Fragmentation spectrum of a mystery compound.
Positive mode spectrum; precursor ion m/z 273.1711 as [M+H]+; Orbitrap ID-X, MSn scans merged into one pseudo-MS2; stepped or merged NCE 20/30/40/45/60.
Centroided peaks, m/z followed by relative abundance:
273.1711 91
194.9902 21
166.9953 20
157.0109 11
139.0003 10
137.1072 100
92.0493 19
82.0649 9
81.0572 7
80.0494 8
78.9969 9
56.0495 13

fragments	137.1072 C8H13N2+, 92.0493 C6H6N+, 80.0494 C5H6N+, 56.0495 C3H6N+
formula	C15H20N4O
rdbe	8
groups	amide; pyridine; pyrazole
smiles	Cc1nn(C)c(C)c1C(C)C(=O)NCc1cccnc1
